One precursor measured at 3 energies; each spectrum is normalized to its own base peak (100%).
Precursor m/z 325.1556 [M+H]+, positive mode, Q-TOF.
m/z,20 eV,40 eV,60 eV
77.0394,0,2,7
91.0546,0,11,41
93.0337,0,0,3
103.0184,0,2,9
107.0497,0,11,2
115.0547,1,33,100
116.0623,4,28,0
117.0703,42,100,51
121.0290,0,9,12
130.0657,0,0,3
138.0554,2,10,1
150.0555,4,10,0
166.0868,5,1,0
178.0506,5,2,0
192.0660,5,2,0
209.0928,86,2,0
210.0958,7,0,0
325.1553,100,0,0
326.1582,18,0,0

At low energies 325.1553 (C19H21N2O3+) dominates the spectrum; 115.0547 (C9H7+) does so at high energies.
fragments: 209.0928 C10H13N2O3+, 150.0555 C8H8NO2+, 121.0290 C7H5O2+, 117.0703 C9H9+, 116.0623 C9H8+, 115.0547 C9H7+, 107.0497 C7H7O+, 91.0546 C7H7+
formula: C19H20N2O3
smiles: CN(C(=O)COc1ccc(C(N)=O)cc1)C1Cc2ccccc2C1
